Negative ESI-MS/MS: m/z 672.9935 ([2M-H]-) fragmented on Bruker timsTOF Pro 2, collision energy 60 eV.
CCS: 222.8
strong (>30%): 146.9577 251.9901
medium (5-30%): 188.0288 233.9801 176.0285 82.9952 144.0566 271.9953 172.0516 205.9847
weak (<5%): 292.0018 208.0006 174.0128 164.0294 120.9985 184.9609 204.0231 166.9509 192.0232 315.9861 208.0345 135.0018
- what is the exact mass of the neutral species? 337.0003
- Molecular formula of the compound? C10H9F2N3O4S2
- Enter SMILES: Cc1[nH]nc(C(F)F)c1NS(=O)(=O)c1csc(C(=O)O)c1
